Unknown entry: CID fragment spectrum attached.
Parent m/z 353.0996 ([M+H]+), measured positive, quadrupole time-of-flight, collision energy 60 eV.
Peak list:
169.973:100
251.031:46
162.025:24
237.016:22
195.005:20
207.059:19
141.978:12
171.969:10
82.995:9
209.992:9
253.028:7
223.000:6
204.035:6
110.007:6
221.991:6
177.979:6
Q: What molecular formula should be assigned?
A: C16H20N2O3S2
Q: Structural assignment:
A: CCOC(=O)C(C)CCc1nc2sc3c(c2c(=O)[nH]1)CCCS3
